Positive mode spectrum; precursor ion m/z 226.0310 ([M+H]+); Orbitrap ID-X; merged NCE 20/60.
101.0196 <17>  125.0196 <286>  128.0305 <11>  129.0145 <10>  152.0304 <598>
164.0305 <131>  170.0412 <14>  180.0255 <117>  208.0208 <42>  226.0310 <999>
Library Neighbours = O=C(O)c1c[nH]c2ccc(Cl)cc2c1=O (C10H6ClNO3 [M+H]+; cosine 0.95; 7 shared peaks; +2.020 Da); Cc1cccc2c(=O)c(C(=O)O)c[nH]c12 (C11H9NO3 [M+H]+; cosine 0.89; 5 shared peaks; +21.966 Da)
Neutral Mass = 225.0237
Formula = C10H5F2NO3
Precursor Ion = C10H6F2NO3+
Neutral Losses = CH2O2 (formic acid (or H2O + CO)) to 180.0255
Smiles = O=C(O)c1c[nH]c2cc(F)c(F)cc2c1=O
